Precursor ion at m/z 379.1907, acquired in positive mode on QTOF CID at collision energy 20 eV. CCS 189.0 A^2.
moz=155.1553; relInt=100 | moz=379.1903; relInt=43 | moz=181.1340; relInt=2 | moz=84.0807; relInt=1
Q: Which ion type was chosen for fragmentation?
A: [M+H]+
Q: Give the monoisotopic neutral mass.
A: 378.1823
Q: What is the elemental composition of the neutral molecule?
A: C19H27ClN4O2
Q: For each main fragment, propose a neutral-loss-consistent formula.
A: 155.1553 C9H19N2+
Q: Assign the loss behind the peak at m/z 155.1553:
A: C10H9ClN2O2
Q: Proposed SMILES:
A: O=C(NCCNC(=O)N1CCC(CN2CCCC2)C1)c1ccc(Cl)cc1
